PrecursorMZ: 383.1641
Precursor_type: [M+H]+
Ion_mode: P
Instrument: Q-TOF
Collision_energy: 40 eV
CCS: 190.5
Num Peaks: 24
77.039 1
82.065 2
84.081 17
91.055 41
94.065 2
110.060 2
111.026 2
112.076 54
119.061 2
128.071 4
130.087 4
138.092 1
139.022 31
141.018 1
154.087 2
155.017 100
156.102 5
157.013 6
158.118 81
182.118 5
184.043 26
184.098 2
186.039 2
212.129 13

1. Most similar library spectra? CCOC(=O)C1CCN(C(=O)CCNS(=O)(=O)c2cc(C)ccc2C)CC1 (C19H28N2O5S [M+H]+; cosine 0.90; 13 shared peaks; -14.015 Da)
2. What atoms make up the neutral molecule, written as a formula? C18H26N2O5S
3. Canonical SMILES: CCOC(=O)C1CCN(C(=O)CCNS(=O)(=O)c2ccc(C)cc2)CC1
